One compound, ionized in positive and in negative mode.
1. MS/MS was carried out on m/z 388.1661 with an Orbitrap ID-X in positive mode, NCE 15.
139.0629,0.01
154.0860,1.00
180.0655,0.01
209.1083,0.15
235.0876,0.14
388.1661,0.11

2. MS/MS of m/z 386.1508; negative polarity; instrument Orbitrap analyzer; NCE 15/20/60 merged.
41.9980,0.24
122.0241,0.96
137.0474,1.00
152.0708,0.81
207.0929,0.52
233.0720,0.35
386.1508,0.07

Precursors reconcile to 387.1588 from 388.1661 as [M+H]+, 387.1581 from 386.1508 as [M-H]-.
What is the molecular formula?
C20H22FN3O4
Which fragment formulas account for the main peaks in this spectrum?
from the [M+H]+ precursor, 235.0876 C12H12FN2O2+; 209.1083 C11H14FN2O+; 154.0860 C8H12NO2+
Predicted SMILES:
COc1cccc(NC(=O)NCC2CC(=O)N(c3ccc(F)cc3)C2)c1OC
